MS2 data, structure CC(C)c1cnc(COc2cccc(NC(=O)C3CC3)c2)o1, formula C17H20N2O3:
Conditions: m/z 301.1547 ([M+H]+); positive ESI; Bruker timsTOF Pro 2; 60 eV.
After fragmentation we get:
Strong [30-100%]: m/z 77.0389,80.0498,81.0574,82.0650,94.0652,110.0605
Medium [5-30%]: m/z 65.0392,67.0417,68.0499,79.0545,93.0332,96.0814,109.0531,122.0600,124.0771,125.0829
